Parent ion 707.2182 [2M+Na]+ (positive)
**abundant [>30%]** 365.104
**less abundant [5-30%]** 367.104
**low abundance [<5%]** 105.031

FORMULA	C17H18N4O2S
SMILES	CC(C)Cn1ncnc1CN1c2cccc3cccc(c23)S1(=O)=O
INSTRUMENT	Bruker timsTOF Pro 2
COLLISION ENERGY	20/40/60 eV combined
CCS	257.8
